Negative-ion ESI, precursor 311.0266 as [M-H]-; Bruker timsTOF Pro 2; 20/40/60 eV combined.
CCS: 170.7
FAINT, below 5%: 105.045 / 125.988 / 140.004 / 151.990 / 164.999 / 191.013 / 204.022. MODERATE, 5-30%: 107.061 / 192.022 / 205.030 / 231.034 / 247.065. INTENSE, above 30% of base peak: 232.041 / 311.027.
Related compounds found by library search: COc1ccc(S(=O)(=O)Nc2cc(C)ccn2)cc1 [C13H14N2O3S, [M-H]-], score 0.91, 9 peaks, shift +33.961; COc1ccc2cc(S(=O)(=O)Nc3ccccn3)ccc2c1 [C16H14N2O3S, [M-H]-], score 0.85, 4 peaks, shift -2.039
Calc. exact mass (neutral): 312.0335
Candidate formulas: C13H13ClN2O3S (+1.1 ppm), C13H11Cl2FN4 (-1.9 ppm), C10H14ClFN2O4S (-2.6 ppm), C9H13ClN2O8 (-6.9 ppm), C10H17ClN2O3S2 (-9.7 ppm); 91 CHNOPSFCl formulas within 10 ppm
Molecular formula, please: C13H13ClN2O3S
Major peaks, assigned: 107.061 C6H7N2-
Proposed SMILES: COc1ccc(S(=O)(=O)Nc2cc(C)ccn2)cc1Cl
